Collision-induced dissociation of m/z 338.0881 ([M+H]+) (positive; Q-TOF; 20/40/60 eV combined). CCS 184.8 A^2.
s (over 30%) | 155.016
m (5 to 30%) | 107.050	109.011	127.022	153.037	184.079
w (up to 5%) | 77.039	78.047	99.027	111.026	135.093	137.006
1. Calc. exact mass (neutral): 337.0806
2. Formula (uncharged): C16H19NO3S2
3. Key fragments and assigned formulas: 184.079 C9H14NOS+; 155.016 C7H7O2S+; 153.037 C8H9OS+; 127.022 C6H7OS+; 109.011 C6H5S+
4. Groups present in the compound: carboxylic acid; tertiary amine; benzene ring; thiophene
5. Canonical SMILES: Cc1sc(C(=O)O)cc1CN(C)Cc1ccc(S(C)=O)cc1
